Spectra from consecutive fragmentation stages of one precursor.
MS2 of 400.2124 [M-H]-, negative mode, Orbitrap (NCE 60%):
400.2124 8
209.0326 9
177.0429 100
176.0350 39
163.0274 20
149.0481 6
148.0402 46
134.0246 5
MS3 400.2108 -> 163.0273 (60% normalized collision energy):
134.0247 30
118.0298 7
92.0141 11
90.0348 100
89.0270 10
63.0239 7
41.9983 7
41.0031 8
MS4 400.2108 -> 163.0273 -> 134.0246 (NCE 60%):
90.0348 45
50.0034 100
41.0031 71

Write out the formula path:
C23H30NO5- -(C15H25O2)-> C8H5NO3- -(CHO)-> C7H4NO2-
FORMULA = C23H31NO5
SMILES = CC1CCC2C(C)(C)C(O)C(O)CC2(C)C12Cc1c(O)cc3c(c1O2)CNC3=O
NAME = Chartarlactam J
REPORTED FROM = Stachybotrys chartarum
